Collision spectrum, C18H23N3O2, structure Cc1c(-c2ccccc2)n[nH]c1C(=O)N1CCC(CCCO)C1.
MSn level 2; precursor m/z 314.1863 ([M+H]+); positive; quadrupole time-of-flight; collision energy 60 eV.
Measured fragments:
big peaks: 103.055 130.065 185.071 | mid-size peaks: 77.039 91.055 104.052 116.050 127.054 128.062 140.050 | small peaks: 79.030 115.055 117.058 142.053 155.061 157.076
